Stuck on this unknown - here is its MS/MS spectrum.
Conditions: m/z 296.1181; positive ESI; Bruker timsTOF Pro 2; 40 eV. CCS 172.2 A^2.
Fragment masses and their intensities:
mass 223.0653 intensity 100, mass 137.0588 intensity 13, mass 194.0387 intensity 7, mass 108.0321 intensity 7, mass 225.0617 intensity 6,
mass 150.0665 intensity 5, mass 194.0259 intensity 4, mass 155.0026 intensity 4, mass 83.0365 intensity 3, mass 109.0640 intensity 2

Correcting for [M+H]+, the parent compound comes out at 296.1181 - 1.0073 = 295.1108 Da.
Formula: C12H17N5O2S, +1.8 ppm, RDBE 7 (one of 29 candidates at 10 ppm).
Interpretation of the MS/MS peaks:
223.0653 C9H11N4OS+, loss of C3H7NO
194.0387 C8H8N3OS+, loss of C4H10N2O
The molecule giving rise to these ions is CCCc1cc(=O)n2nc(NCC(=O)NCC)sc2n1 (C12H17N5O2S).
